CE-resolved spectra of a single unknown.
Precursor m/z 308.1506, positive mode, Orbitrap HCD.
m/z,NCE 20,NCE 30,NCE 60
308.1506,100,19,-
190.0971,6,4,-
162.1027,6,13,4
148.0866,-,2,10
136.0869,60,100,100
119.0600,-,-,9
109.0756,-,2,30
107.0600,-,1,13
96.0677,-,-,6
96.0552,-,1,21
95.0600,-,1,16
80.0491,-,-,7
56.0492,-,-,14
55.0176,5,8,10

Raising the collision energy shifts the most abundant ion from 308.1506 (C17H18N5O+) to 136.0869 (C7H10N3+).
adduct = [M+H]+
formula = C17H17N5O
smiles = Cc1cnc(C)c(N2CC(c3nc(-c4ccccc4)no3)C2)n1
